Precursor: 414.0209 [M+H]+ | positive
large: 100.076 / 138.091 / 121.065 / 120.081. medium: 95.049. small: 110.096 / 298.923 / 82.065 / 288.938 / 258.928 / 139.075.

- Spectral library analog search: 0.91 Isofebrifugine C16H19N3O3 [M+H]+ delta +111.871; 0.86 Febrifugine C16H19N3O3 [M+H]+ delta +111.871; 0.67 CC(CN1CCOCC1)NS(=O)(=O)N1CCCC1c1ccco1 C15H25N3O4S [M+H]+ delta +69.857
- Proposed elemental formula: C16H17BrClN3O3
- Exercise: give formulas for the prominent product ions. 138.091 C8H12NO+; 121.065 C8H9O+; 100.076 C5H10NO+
- What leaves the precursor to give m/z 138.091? C8H6BrClN2O2
- How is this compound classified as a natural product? Alkaloids > Anthranilic acid alkaloids > Quinazoline alkaloids
- Elucidated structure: O=C(CC1NCCCC1O)Cn1cnc2cc(Br)c(Cl)cc2c1=O
- Exam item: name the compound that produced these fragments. Halofuginone
- Anyone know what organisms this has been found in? Hydrangea febrifuga
- Which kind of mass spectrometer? Orbitrap ID-X
- Which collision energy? 30% (normalized)
